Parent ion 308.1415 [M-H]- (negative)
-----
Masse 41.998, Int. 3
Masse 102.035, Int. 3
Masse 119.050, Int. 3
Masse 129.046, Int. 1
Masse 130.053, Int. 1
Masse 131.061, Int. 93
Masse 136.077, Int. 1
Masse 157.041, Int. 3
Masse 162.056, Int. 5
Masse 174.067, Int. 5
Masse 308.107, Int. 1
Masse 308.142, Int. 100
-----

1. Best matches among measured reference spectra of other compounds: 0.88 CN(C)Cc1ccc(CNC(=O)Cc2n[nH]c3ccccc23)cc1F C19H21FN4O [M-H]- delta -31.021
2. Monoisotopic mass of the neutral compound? 309.1477
3. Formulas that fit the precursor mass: C8H20FN9OS (-2.5 ppm), C17H24ClNO2 (-2.5 ppm), C18H19N3O2 (+3.4 ppm), C8H17F2N9O2 (+4.7 ppm); 14 CHNOPSFCl formulas within 5 ppm
4. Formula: C18H19N3O2
5. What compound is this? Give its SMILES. COc1cccc(CCNC(=O)Nc2c[nH]c3ccccc23)c1
6. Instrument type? Orbitrap ID-X, MSn scans merged into one pseudo-MS2
7. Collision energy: merged NCE 20/40/45/60
